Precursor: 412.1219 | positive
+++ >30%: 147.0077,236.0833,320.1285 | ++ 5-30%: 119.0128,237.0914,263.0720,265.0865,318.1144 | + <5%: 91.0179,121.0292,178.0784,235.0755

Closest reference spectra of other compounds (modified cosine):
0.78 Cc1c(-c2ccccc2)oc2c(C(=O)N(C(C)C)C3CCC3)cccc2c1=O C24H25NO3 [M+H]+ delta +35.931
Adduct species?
[M+H]+
Formula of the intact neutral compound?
C22H21NO5S
Q: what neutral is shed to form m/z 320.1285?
C2H4O2S
Which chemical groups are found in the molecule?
amide; sulfone; benzene ring
Structure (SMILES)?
Cc1c(-c2ccccc2)oc2c(C(=O)NCC3CCS(=O)(=O)C3)cccc2c1=O
Which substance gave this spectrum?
N-[(1,1-dioxo-1lambda6-thiolan-3-yl)methyl]-3-methyl-4-oxo-2-phenyl-4H-chromene-8-carboxamide
Which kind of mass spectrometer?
Bruker timsTOF Pro 2
Energy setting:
60 eV
Collision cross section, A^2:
188.0
